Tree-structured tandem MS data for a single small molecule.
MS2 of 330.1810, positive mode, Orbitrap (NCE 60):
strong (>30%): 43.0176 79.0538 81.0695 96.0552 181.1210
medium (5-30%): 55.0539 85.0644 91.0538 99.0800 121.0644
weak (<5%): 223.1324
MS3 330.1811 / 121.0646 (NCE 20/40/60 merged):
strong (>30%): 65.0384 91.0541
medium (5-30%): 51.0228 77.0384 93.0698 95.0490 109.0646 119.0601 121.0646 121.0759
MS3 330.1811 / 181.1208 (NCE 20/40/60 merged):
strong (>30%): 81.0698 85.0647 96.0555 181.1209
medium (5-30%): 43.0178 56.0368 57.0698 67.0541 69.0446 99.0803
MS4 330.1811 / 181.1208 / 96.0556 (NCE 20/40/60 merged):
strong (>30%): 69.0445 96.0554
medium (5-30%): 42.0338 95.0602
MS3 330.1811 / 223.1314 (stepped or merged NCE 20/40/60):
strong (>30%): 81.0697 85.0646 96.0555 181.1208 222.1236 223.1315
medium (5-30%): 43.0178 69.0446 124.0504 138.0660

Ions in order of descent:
C18H24N3O3+, minus C10H15N3O2 gives C8H9O+
C18H24N3O3+, minus C9H9O2 gives C9H15N3O+, minus C5H9O gives C4H6N3+
C18H24N3O3+, minus C7H7O gives C11H17N3O2+
What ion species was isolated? [M+H]+
Q: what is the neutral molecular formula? C18H23N3O3
Molecular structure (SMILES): Cc1ccccc1OCC(=O)Nc1cnn(CC2CCCCO2)c1
